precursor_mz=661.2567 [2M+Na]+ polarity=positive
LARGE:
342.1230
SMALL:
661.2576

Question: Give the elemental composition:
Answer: C16H18FN3O3
Question: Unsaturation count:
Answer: 9
Question: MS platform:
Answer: Bruker timsTOF Pro 2
Question: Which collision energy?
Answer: 20/40/60 eV combined
Question: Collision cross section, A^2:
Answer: 257.1
